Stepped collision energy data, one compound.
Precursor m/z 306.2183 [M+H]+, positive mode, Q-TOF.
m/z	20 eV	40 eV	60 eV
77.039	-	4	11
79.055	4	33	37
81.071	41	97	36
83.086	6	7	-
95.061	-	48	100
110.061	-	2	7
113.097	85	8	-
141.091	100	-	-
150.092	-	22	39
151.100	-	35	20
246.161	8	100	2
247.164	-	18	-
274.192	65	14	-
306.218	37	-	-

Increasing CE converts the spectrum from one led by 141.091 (C8H13O2+) to one led by 95.061 (C5H7N2+).
FORMULA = C17H27N3O2
SMILES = COCCC1(C(=O)N2CCC(Cc3cnn(C)c3)C2)CCC1
